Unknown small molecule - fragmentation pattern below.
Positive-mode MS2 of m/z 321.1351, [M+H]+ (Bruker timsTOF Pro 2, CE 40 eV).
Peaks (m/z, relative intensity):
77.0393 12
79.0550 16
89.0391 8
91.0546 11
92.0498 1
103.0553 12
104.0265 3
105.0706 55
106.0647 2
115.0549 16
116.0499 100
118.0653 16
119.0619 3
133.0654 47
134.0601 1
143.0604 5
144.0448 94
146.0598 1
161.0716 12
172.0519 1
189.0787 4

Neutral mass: 320.1273. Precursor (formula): C18H17N4O2+. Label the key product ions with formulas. 144.0448 C9H6NO+; 133.0654 C9H9O+; 118.0653 C8H8N+; 116.0499 C8H6N+; 115.0549 C9H7+; 105.0706 C8H9+; 103.0553 C8H7+; 79.0550 C6H7+. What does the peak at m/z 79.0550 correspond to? C6H7+. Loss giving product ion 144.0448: C9H11N3O. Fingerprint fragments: 91.0546 = benzyl/tropylium; 77.0393 = phenyl. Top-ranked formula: C18H16N4O2. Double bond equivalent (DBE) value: 13. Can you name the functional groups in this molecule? amide, alcohol, benzene ring. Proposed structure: O=C(NC1c2ccccc2CC1O)c1ccccc1-n1ccnn1. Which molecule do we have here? N-[(1S,2R)-2-hydroxy-2,3-dihydro-1H-inden-1-yl]-2-(1H-1,2,3-triazol-1-yl)benzamide.
